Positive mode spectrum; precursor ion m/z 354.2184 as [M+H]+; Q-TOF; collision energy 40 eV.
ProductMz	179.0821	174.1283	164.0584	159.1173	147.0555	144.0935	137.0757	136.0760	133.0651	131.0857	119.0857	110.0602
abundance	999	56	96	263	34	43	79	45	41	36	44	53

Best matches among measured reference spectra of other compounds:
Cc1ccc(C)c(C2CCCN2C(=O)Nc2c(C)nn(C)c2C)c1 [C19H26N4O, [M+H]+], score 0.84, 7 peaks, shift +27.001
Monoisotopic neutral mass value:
353.2103
Which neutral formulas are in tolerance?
C21H27N3O2 (+2.3 ppm), C13H32ClN7S (-4.9 ppm), C16H33FNO4P (-5.7 ppm), C26H27N (-9.1 ppm); 31 CHNOPSFCl formulas within 10 ppm
Formula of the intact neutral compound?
C21H27N3O2
Sum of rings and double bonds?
10
Connectivity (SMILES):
COc1cnccc1C(C)NC(=O)N1CCCC1c1c(C)cccc1C
